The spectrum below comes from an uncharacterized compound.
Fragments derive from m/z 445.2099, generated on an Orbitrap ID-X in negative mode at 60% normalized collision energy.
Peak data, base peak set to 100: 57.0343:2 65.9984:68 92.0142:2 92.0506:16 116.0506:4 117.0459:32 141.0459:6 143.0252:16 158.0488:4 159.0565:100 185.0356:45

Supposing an [M-H]- ion, M works out to 445.2099 + 1.0073 = 446.2172 Da.
Of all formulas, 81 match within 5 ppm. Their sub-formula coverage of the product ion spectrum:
C15H30N10O4S -0.1 ppm, 85%
C28H28F2N2O +0.5 ppm, 85%
C22H30N4O6 +1.4 ppm, 100%
C23H26N8O2 -1.6 ppm, 100%
C25H29F3N2O2 -2.1 ppm, 100%
Peak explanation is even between C22H30N4O6 and C23H26N8O2. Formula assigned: C22H30N4O6 (+1.4 ppm, RDBE 10).
Observed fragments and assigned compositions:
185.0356 C10H5N2O2-, loss of C12H24N2O4
159.0565 C9H7N2O-, loss of C13H22N2O5
158.0488 C9H6N2O-, loss of C13H23N2O5
141.0459 C9H5N2-, loss of C13H24N2O6
117.0459 C7H5N2-, loss of C15H24N2O6
116.0506 C8H6N-, loss of C14H23N3O6
92.0506 C6H6N-, loss of C16H23N3O6
65.9984 C3NO-, loss of C19H29N3O5
Candidate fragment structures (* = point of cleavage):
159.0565 *Nc1ccc(-c2cc(*)no2)cc1
158.0488 *Nc1ccc(-c2cc(*)no2)cc1
92.0506 *Nc1ccc(*)cc1
65.9984 *c1cc(*)on1
Compound: CC(C)(C)OC(=O)Nc1ccc(-c2cc(C(=O)NCCCCCCC(=O)NO)no2)cc1; Formula: C22H30N4O6
